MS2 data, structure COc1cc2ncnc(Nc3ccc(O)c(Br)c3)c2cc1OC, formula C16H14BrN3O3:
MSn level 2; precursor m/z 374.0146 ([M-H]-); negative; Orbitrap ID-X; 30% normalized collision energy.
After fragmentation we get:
major, over 30% | 78.9183 [Br-] 358.9896 [C15H10BrN3O3-] 374.0132 [C16H13BrN3O3-]
moderate, 5 to 30% | 264.0401 343.9659 [C14H7BrN3O3-] 357.9833 [C15H9BrN3O3-]
